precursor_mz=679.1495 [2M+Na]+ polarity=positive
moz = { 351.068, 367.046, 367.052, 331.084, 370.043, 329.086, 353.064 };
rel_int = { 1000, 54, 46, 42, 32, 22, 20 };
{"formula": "C15H15ClF2N2O2", "instrument": "Bruker timsTOF Pro 2", "collision_energy": "20/40/60 eV combined", "ccs": "238.8"}
